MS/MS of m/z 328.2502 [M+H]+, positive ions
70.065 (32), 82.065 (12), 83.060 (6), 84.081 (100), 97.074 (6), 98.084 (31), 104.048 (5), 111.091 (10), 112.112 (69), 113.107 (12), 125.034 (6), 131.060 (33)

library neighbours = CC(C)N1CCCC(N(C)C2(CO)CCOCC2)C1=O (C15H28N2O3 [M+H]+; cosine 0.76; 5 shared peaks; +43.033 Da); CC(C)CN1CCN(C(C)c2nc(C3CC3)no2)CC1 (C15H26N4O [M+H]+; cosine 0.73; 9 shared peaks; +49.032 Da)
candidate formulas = C16H30FN5O (-1.6 ppm), C19H29N5 (+1.9 ppm), C18H33NO4 (+6.0 ppm), C16H33N5S (-8.4 ppm); 6 CHNOPSFCl formulas within 10 ppm
formula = C19H29N5
precursor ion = C19H30N5+
fragments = 131.060 C8H7N2+; 112.112 C7H14N+; 84.081 C5H10N+
diagnostic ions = 70.065 = pyrrolinium (proline/pyrrolidine immonium)
smiles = CN1CCCC1CCN1CCN(Cc2nc3ccccc3[nH]2)CC1
name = 2-({4-[2-(1-methylpyrrolidin-2-yl)ethyl]piperazin-1-yl}methyl)-1H-1,3-benzodiazole
instrument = Bruker timsTOF Pro 2
collision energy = 60 eV
ccs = 178.2
